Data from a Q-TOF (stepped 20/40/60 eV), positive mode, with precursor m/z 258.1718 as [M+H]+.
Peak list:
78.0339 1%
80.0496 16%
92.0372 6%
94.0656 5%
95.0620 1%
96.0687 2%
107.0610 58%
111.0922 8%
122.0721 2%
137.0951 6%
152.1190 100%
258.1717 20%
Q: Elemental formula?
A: C14H19N5
Q: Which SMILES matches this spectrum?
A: n1c(CC)cc(N(C)Cc2ccc(N)nc2)nc1C
